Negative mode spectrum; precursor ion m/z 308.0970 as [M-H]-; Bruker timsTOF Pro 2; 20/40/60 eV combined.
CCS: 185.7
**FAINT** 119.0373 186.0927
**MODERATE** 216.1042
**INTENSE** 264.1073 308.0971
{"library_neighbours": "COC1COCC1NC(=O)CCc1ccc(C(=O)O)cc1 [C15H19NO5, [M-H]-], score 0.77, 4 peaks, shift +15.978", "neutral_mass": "309.1035", "candidate_formulas": "C14H17FN3O2P (+0.1 ppm), C15H19NO4S (+2.6 ppm), C15H16FNO5 (+9.8 ppm); 42 CHNOPSFCl formulas within 10 ppm", "formula": "C15H19NO4S", "smiles": "CSC1(CNC(=O)c2ccc(C(=O)O)cc2)CCOCC1"}
